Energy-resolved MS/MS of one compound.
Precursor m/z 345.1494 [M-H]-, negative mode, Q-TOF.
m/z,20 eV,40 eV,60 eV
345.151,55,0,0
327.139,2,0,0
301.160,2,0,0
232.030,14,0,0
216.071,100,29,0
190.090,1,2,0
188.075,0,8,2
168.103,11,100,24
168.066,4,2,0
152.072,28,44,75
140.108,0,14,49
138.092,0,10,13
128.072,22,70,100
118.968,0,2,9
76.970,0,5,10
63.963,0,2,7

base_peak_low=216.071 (C9H14NO3S-); base_peak_high=128.072 (C6H10NO2-)
Q: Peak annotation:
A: 232.030 C8H10NO5S-, 216.071 C9H14NO3S-, 152.072 C8H10NO2-, 138.092 C8H12NO-, 128.072 C6H10NO2-
Q: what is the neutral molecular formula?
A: C15H26N2O5S
Q: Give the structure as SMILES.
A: C(C(=O)N1CCCCC1C(=O)O)S(=O)(=O)NC1CCC(C)CC1
